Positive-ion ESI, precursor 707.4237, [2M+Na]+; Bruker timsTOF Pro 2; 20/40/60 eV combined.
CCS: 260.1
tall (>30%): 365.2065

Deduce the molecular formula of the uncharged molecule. C18H26N6O.
